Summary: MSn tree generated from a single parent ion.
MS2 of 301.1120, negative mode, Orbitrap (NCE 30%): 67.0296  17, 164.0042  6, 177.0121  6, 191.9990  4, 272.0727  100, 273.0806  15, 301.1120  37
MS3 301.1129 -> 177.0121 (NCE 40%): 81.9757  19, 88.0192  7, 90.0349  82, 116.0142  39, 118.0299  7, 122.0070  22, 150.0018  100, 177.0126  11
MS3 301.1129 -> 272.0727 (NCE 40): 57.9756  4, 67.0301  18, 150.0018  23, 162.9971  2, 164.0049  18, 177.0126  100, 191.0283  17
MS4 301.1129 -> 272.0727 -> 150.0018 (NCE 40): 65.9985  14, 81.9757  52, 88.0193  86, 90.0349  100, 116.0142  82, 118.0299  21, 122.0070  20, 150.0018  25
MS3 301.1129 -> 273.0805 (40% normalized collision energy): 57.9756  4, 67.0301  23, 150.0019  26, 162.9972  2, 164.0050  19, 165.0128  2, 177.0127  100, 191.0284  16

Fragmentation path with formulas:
C15H17N4OS- -(C7H12N2)-> C8H5N2OS-
C15H17N4OS- -(C2H5)-> C13H12N4OS- -(C6H8N3)-> C7H4NOS-
C15H17N4OS- -(C2H4)-> C13H13N4OS-
In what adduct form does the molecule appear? [M-H]-. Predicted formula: C15H18N4OS. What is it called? N-(3-(1H-imidazol-1-yl)propyl)-4-ethoxybenzo[d]thiazol-2-amine. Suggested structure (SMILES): CCOc1cccc2sc(NCCCn3ccnc3)nc12.
